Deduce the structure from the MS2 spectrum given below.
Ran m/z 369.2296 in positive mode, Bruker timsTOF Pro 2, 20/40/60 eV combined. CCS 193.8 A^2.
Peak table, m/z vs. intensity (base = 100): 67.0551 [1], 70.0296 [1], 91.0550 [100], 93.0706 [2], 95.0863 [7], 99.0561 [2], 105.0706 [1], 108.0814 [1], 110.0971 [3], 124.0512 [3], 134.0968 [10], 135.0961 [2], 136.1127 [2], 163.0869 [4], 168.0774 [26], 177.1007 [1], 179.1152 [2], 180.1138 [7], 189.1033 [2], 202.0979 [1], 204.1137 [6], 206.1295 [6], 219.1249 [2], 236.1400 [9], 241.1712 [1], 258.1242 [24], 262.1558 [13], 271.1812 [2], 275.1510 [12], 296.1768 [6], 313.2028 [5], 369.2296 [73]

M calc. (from [M+H]+): 369.2296 - 1.0073 = 368.2223 Da
10 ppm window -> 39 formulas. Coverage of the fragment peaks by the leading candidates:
C21H28N4O2 +3.0 ppm, 97%
C16H29ClN8 +5.3 ppm, 83%
C14H25FN10O +7.2 ppm, 80%
m/z 99.0561 unexplained by C16H29ClN8; explained by C21H28N4O2 as C4H7N2O+.
Top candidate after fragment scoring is C21H28N4O2 at +3.0 ppm with RDBE 10.
The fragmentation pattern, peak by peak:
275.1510 C14H19N4O2+, loss of C7H10
262.1558 C14H20N3O2+, loss of C7H9N
258.1242 C14H16N3O2+, loss of C7H13N
168.0774 C7H10N3O2+, loss of C14H19N
91.0550 C7H7+, loss of C14H22N4O2; benzyl/tropylium
Matched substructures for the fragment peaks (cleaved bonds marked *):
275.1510 *N1CCN(C(=O)c2noc(CC)n2)CC12CCCCC2
262.1558 *CCN(CC1(*)CCCCC1)C(=O)c1noc(CC)n1
91.0550 *Cc1ccccc1
It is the C21H28N4O2 compound drawn as CCc1nc(C(=O)N2CCN(Cc3ccccc3)C3(CCCCC3)C2)no1.
